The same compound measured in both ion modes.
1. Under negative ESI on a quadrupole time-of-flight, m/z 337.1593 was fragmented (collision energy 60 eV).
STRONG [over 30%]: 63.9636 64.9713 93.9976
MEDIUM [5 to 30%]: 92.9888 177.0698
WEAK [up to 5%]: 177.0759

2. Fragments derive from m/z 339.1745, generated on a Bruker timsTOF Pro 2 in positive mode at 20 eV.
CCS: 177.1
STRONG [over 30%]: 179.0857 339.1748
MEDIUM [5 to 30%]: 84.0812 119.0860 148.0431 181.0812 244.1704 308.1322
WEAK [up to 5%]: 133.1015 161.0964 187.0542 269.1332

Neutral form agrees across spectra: 338.1666 from 337.1593 as [M-H]-, 338.1672 from 339.1745 as [M+H]+.
Question: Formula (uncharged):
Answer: C17H26N2O3S
Question: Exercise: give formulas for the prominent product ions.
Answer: from the [M-H]- precursor, 177.0698 C6H13N2O2S-; 93.9976 CH4NO2S-; 92.9888 CH3NO2S-; 64.9713 HO2S-; 63.9636 O2S-
Question: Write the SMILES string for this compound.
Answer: CNS(=O)(=O)C1CCCN(C(=O)CCc2ccc(C)cc2C)C1
